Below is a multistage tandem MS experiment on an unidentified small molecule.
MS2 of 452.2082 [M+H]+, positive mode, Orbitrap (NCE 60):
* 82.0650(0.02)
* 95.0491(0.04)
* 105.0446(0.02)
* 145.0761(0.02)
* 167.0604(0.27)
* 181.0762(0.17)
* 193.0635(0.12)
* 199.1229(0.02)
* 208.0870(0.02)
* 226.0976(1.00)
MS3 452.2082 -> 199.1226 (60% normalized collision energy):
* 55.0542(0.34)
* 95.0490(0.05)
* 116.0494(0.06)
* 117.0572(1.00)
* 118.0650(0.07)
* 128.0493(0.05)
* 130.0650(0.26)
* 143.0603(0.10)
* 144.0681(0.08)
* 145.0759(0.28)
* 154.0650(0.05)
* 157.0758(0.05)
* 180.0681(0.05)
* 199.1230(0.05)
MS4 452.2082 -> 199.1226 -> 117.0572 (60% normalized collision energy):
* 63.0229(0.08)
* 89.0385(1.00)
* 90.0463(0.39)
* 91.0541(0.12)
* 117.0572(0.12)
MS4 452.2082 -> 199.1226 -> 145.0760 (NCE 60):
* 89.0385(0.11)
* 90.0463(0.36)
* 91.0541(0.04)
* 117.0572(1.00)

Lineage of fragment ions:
C27H26N5O2+ -(C14H11N3O2)-> C13H15N2+ -(C5H8N)-> C8H7N+
C27H26N5O2+ -(C14H11N3O2)-> C13H15N2+ -(C4H6)-> C9H9N2+
Candidate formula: C27H25N5O2
Structure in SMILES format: Cc1nn(-c2ccccc2)c2nc(C(=O)N3CCC(C4C(=O)Nc5ccccc54)CC3)ccc12
